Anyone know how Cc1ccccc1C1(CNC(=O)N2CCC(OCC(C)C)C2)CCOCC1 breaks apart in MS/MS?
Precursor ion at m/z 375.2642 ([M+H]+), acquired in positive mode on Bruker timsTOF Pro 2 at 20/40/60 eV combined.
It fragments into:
70.0659[20%]
105.0705[9%]
114.0555[7%]
143.0861[11%]
144.1387[100%]
170.1180[27%]
187.1445[9%]
375.2648[87%]
CCS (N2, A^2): 195.4
